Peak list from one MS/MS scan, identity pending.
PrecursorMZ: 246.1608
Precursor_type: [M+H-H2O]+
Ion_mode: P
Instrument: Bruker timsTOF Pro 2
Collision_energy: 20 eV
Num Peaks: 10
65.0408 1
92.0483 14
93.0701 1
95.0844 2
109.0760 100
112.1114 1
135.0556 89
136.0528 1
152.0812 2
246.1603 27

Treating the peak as [M+H-H2O]+ leaves a neutral of 246.1608 + 17.0033 = 263.1641 Da.
Even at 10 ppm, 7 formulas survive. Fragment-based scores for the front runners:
C11H22FN3O3 -1.6 ppm, 51%
C14H21N3O2 +2.7 ppm, 99%
C12H26NO3P -3.6 ppm, 93%
C7H18FN9O +8.6 ppm, 99%
Rather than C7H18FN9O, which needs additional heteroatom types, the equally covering C14H21N3O2 is selected (+2.7 ppm, RDBE 6).
Fragment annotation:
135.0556 C7H7N2O+, loss of C7H13N
109.0760 C6H9N2+, loss of C8H11NO
92.0483 C6H6N+, loss of C8H14N2O
Confirmed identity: 3-[(1-hydroxycyclohexyl)methyl]-1-[(pyridin-2-yl)methyl]urea, C14H21N3O2, O=C(NCc1ccccn1)NCC1(O)CCCCC1
